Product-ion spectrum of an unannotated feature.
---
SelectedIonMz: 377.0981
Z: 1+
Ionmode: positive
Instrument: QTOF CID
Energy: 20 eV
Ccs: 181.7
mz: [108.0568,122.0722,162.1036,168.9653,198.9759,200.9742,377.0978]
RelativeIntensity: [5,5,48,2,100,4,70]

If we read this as [M+H]+, the neutral should be 377.0981 - 1.0073 = 376.0908 Da.
The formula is C17H21BrN4O (+2.5 ppm, RDBE 9).
Can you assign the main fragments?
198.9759 C8H8BrO+, loss of C9H14N4
162.1036 C9H12N3+, loss of C8H10BrNO
122.0722 C6H8N3+, loss of C11H14BrNO
108.0568 C5H6N3+, loss of C12H16BrNO
Identified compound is N-[(5-bromo-2-methoxyphenyl)methyl]-1-(pyrimidin-2-yl)piperidin-4-amine; C17H21BrN4O; COc1ccc(Br)cc1CNC1CCN(c2ncccn2)CC1
